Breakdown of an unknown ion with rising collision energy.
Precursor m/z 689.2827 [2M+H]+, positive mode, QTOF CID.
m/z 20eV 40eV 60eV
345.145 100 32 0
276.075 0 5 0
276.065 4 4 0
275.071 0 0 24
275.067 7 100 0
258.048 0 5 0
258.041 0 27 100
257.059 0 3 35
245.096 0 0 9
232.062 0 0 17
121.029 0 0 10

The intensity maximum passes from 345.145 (C18H21N2O5+) at low energy to 258.041 (C13H8NO5+) at high energy.
Product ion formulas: 345.145 C18H21N2O5+, 275.067 C13H11N2O5+, 258.041 C13H8NO5+, 232.062 C12H10NO4+
Elemental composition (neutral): C18H20N2O5
Report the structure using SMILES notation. CCC(C)(C)NC(=O)c1ccc(NC(=O)c2ccc(C(=O)O)o2)cc1
